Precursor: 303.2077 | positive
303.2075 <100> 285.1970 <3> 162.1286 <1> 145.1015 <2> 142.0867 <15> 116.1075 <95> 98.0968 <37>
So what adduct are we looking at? [M+H]+
Which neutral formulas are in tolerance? C18H26N2O2 (+3.3 ppm), C8H24F2N8O2 (+4.6 ppm), C13H27ClN6 (+6.1 ppm), C15H30N2O2S (-7.9 ppm); 12 CHNOPSFCl formulas within 10 ppm
Molecular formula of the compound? C18H26N2O2
Can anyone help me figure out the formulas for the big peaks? 285.1970 C18H25N2O+, 142.0867 C7H12NO2+, 116.1075 C6H14NO+, 98.0968 C6H12N+
Losses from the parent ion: H2O (water) to 285.1970
Annotation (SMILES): CC(O)C1CCN(C(=O)NCCC2Cc3ccccc3C2)C1
MS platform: Bruker timsTOF Pro 2
Which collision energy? 20 eV
CCS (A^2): 171.4
